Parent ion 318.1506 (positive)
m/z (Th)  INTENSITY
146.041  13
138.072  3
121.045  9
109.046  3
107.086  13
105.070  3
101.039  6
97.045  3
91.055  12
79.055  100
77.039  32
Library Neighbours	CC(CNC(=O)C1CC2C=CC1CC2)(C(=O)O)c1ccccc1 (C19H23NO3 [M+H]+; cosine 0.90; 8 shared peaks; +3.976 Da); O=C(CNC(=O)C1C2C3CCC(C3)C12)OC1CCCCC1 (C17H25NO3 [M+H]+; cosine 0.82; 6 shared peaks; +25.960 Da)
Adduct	[M+H]+
Formula	C18H20FNO3
Fragments	146.041 C9H5FN+, 138.072 C8H9FN+, 121.045 C8H6F+, 107.086 C8H11+, 105.070 C8H9+, 101.039 C8H5+, 97.045 C6H6F+, 91.055 C7H7+
Smiles	O=C(O)C(CNC(=O)C1CC2C=CC1CC2)c1ccc(F)cc1
Instrument	Bruker timsTOF Pro 2
Collision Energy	60 eV
Ccs	172.3
